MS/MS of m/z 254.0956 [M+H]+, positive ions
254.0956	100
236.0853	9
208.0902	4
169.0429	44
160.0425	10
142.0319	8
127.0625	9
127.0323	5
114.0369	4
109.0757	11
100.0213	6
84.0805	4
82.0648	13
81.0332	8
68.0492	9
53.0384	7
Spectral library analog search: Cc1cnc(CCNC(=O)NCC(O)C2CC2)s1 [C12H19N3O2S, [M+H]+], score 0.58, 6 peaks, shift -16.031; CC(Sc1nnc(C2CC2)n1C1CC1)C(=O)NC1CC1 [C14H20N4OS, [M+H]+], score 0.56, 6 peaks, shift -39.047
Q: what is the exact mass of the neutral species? 253.0885
Deduce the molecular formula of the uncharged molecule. C11H15N3O2S
Assigned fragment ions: 236.0853 C11H14N3OS+, 208.0902 C10H14N3S+, 127.0625 C6H9NO2+, 127.0323 C5H7N2S+, 82.0648 C5H8N+, 81.0332 C5H5O+, 68.0492 C4H6N+, 53.0384 C4H5+
Losses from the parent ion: H2O (water) to 236.0853, CH2O2 (formic acid (or H2O + CO)) to 208.0902
Candidate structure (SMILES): O=C(O)C1CCCN(c2nc(C3CC3)ns2)C1
Which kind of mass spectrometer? Orbitrap ID-X
Which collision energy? stepped or merged NCE 20/45/60
